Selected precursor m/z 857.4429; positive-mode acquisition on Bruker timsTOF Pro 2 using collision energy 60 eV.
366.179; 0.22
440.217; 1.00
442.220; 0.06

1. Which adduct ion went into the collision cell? [2M+Na]+
2. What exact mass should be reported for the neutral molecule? 417.2264
3. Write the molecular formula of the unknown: C22H31N3O5
4. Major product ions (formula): 366.179 C19H25N3NaO3+
5. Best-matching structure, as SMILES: COC(=O)CC(C)N1CCN(C(=O)C(Cc2ccccc2)N2CCCOC2=O)CC1
